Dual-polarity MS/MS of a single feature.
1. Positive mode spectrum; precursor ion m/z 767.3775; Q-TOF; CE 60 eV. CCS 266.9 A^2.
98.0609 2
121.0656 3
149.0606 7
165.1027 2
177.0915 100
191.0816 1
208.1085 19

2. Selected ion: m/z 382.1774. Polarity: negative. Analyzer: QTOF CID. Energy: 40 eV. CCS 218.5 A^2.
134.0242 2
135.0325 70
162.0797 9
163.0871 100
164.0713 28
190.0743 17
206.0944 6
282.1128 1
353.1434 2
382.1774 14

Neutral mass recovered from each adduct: 383.1851 from 767.3775 as [2M+H]+, 383.1847 from 382.1774 as [M-H]-.
FORMULA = C21H25N3O4
FRAGMENTS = from the [2M+H]+ precursor, 208.1085 C10H14N3O2+, 177.0915 C11H13O2+, 149.0606 C9H9O2+
SMILES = CCOc1ccc2c(c1)C(NC(=O)c1c[nH]c(C(=O)N3CCCC3)c1)CCO2
NAME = N-(6-ethoxy-3,4-dihydro-2H-1-benzopyran-4-yl)-5-(pyrrolidine-1-carbonyl)-1H-pyrrole-3-carboxamide
